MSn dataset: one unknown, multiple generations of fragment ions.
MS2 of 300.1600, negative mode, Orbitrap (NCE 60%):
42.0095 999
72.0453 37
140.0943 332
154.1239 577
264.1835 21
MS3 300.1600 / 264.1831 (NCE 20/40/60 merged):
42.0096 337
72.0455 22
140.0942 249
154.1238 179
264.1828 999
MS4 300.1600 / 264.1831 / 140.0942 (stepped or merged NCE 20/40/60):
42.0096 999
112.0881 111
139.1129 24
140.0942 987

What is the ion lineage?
C13H23ClN5O-, minus ClH gives C13H22N5O-, minus C8H12O gives C5H10N5-
- Identify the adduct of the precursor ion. [M+Cl]-
- Which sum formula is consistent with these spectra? C13H23N5O
- Which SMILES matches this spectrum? CC(CN(C)C(=O)C1CCCC1(C)C)c1nn[nH]n1
